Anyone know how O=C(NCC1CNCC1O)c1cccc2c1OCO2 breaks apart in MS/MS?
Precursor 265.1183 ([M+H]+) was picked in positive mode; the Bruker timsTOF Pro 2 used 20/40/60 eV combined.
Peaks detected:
82.066 9 C5H8N+
121.029 5 C7H5O2+
149.024 100 C8H5O3+
166.051 3 C8H8NO3+
247.109 26 C13H15N2O3+
265.119 82 C13H17N2O4+
CCS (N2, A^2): 162.0
